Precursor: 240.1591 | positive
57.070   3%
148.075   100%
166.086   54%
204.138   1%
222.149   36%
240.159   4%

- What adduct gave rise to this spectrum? [M+H]+
- From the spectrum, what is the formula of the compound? C13H21NO3
- Is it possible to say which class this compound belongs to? Benzene and substituted derivatives / Benzyl alcohols
- Give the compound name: Salbutamol
- SMILES: C(O)c1cc(C(O)CNC(C)(C)C)ccc1O
- Which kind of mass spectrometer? Orbitrap ID-X
- Energy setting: NCE 20%
